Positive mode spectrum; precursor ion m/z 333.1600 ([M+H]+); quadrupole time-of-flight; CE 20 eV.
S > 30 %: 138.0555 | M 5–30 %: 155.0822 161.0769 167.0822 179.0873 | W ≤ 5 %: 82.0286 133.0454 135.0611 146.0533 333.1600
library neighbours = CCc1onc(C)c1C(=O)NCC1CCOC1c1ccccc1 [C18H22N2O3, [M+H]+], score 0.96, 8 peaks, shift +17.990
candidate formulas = C15H25ClF4O (-0.9 ppm), C18H21FN2O3 (-2.7 ppm), C19H19F3N2 (+8.1 ppm); 51 CHNOPSFCl formulas within 10 ppm
formula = C18H21FN2O3
precursor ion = C18H22FN2O3+
fragments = 179.0873 C11H12FO+; 161.0769 C11H10F+; 138.0555 C7H8NO2+
smiles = CCc1onc(C)c1C(=O)NCC1CCOC1c1ccc(F)cc1
